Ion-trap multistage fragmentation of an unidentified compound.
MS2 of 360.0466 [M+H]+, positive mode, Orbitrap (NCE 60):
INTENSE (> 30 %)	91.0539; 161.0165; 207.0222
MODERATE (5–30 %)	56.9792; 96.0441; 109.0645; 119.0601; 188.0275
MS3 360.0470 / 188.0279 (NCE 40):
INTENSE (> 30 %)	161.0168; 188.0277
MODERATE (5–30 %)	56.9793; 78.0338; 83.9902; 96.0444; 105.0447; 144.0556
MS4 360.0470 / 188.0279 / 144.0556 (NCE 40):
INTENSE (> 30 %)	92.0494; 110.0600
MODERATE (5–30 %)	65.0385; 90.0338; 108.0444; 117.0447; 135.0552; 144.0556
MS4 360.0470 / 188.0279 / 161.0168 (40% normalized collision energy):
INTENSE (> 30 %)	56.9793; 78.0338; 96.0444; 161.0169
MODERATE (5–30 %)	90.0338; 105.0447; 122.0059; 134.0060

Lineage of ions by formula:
C16H14N3O3S2+, minus C7H8O3S gives C9H6N3S+, minus CS gives C8H6N3+
C16H14N3O3S2+, minus C7H8O3S gives C9H6N3S+, minus CHN gives C8H5N2S+
Question: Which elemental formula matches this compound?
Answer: C16H13N3O3S2
Question: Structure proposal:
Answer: Cc1ccc(S(=O)(=O)NC(=O)c2csc(-c3ccccn3)n2)cc1
